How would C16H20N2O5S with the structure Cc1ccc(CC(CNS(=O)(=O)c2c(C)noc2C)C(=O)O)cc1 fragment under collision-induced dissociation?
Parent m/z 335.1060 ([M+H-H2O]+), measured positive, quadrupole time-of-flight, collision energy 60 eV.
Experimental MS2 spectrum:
medium: 159.0814 [C11H11O+] 151.0226 145.0591 135.0485 130.0652 [C9H8N+] 129.0787 128.0642 127.0561 119.0870 [C9H11+] 105.0345 103.0547 [C8H7+] 92.9981 91.0612 77.0384 [C6H5+]
strong: 131.0864 [C10H11+] 117.9964 [C3H4NO2S+] 116.0623 [C9H8+] 115.0545 [C9H7+] 93.0355 91.0555 [C7H7+]
CCS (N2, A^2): 176.7
